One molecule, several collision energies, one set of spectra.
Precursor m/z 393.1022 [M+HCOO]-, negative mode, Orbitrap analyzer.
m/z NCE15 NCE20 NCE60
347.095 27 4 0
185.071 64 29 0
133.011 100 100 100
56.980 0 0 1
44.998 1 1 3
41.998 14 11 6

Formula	C19H16N4OS
Class	Organoheterocyclic compounds > Indoles and derivatives > Indoles
Name	EiM08-12314
Smiles	O=C(NCCc1c[nH]c2ccccc12)c1snnc1-c1ccccc1
